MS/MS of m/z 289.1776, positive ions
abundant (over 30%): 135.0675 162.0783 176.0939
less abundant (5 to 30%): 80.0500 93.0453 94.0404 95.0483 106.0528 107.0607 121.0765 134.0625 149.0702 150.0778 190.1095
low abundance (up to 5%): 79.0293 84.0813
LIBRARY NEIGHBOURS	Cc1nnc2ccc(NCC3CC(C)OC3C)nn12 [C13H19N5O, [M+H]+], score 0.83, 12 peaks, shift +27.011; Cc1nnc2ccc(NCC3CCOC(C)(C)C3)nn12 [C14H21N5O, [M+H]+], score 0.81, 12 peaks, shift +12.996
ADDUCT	[M+H]+
NEUTRAL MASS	288.1699
CANDIDATE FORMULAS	C16H23F3O (+0.8 ppm), C14H20N6O (+1.6 ppm), C12H25N4O2P (-4.1 ppm), C16H26F2S (-7.0 ppm); 14 CHNOPSFCl formulas within 10 ppm
FORMULA	C14H20N6O
FRAGMENTS	190.1095 C9H12N5+, 176.0939 C8H10N5+, 162.0783 C7H8N5+, 150.0778 C6H8N5+, 135.0675 C6H7N4+, 107.0607 C6H7N2+, 95.0483 C6H7O+, 80.0500 C5H6N+
GROUPS	amide
SMILES	CCC(=O)N1CCCN(c2ccc3nnc(C)n3n2)CC1
NAME	1-(4-{3-methyl-[1,2,4]triazolo[4,3-b]pyridazin-6-yl}-1,4-diazepan-1-yl)propan-1-one
INSTRUMENT	Bruker timsTOF Pro 2
COLLISION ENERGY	60 eV
CCS	162.6
